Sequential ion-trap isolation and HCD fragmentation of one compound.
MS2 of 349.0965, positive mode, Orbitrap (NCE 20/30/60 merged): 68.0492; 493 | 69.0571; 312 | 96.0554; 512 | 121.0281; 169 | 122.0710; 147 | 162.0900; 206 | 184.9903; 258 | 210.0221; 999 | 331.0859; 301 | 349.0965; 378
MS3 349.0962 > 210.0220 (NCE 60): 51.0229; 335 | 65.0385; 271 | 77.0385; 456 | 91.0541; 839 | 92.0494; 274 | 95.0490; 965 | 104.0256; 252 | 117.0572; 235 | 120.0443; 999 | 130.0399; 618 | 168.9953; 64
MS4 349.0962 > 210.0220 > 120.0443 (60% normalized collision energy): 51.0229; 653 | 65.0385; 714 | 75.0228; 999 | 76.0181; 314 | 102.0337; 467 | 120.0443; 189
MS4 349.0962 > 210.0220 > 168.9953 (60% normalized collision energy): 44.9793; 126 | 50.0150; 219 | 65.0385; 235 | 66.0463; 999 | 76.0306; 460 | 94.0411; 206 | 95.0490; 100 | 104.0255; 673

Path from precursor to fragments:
C15H17N4O4S+ -(C6H9N3O)-> C9H8NO3S+ -(C2H3N)-> C7H5O3S+
{"adduct": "[M+H]+", "formula": "C15H16N4O4S", "smiles": "O=S(=O)(c1ccccc1C(=O)O)N1CCN(c2cnccn2)CC1"}
